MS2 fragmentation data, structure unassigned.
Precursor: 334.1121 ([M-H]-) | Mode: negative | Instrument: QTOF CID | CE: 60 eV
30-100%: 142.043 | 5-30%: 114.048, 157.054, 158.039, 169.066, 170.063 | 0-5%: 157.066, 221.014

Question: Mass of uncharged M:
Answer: 335.1191
Question: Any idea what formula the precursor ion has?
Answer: C17H20NO4S-
Question: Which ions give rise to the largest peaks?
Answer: 142.043 C10H6O-, 114.048 C9H6-
Question: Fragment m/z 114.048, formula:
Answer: C9H6-
Question: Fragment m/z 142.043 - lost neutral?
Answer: C7H14NO3S
Question: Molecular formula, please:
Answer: C17H21NO4S
Question: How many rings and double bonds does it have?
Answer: 8
Question: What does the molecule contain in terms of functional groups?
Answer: alcohol; methoxy; sulfonamide; benzene ring
Question: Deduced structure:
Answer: COc1ccc(S(=O)(=O)NC2CCCCC2O)c2ccccc12
Question: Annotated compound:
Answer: N-[(1S,2S)-2-hydroxycyclohexyl]-4-methoxynaphthalene-1-sulfonamide
